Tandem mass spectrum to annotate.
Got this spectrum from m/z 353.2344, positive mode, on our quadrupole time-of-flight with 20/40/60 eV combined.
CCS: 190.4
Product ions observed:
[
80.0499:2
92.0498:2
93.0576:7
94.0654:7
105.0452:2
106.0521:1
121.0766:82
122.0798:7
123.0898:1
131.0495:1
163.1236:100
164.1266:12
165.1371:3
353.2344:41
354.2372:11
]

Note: [M+H]+ assumed; M = 353.2344 - 1.0073 = 352.2271 Da.
Mass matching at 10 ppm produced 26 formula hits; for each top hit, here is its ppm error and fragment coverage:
C18H29FN4O2 -0.9 ppm, 85%
C21H28N4O +2.3 ppm, 85%
C14H25FN10 +6.7 ppm, 85%
Tie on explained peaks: C21H28N4O vs C14H25FN10. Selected C21H28N4O at +2.3 ppm, RDBE 10.
Diagnostic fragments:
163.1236 C10H15N2+, loss of C11H14N2O
121.0766 C7H9N2+, loss of C14H20N2O
94.0654 C6H8N+, loss of C15H21N3O
93.0576 C6H7N+, loss of C15H22N3O
Here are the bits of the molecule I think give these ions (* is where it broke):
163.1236 *Cc1ccc(N(C)C(C)C)nc1
121.0766 *Cc1ccc(N(*)C)nc1
94.0654 *Cc1ccc(*)nc1
93.0576 *Cc1ccc(*)nc1
The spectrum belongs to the C21H28N4O compound CC(C)N(C)c1ccc(CN2CCNC(=O)CC2c2ccccc2)cn1.
